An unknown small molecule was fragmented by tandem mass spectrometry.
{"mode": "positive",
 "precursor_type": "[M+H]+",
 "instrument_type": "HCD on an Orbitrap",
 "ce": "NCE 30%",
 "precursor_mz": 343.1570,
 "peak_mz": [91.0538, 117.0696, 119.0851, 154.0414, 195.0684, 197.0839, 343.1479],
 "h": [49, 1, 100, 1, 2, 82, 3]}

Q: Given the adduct [M+H]+, what is the neutral mass? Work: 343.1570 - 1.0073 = 342.1497 Da.
Mass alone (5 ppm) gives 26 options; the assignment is C20H23ClN2O, error -0.5 ppm, RDBE 10.
Working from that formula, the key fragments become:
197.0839 C10H14ClN2+, loss of C10H10O
119.0851 C9H11+, loss of C11H13ClN2O
91.0538 C7H7+, loss of C13H17ClN2O; benzyl/tropylium
Record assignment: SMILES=CCC(C(=O)N1CCN(c2cccc(Cl)c2)CC1)c1ccccc1; formula=C20H23ClN2O
